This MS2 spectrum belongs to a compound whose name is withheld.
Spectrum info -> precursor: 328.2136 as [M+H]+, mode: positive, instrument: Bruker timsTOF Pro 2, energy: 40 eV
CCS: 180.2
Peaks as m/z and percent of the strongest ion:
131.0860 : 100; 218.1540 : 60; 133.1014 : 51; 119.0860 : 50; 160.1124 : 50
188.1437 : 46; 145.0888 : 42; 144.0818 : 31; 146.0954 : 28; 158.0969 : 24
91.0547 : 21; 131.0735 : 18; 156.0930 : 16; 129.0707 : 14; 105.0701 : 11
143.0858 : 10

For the [M+H]+ case the neutral comes to 328.2136 - 1.0073 = 327.2063 Da.
Even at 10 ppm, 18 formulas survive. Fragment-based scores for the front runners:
C18H25N5O +1.3 ppm, 100%
C15H26FN5O2 -2.2 ppm, 94%
C16H30N3O2P -3.8 ppm, 86%
C18H30FNOS +9.5 ppm, 91%
Selected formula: C18H25N5O (error +1.3 ppm, RDBE 9).
Fragment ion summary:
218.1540 C14H20NO+, loss of C4H6N4
188.1437 C13H18N+, loss of C5H8N4O
160.1124 C11H14N+, loss of C7H12N4O
145.0888 C10H11N+, loss of C8H15N4O
133.1014 C10H13+, loss of C8H13N5O
131.0860 C10H11+, loss of C8H15N5O
119.0860 C9H11+, loss of C9H15N5O
Substructures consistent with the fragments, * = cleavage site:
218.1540 *CN1CC(c2cc(C)ccc2C)OCC1C
133.1014 *CC(*)c1cc(C)ccc1C
131.0860 *CC(*)c1cc(C)ccc1C
119.0860 *C(*)c1cc(C)ccc1C
These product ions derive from Cc1ccc(C)c(C2CN(Cc3nnnn3C3CC3)C(C)CO2)c1, molecular formula C18H25N5O.
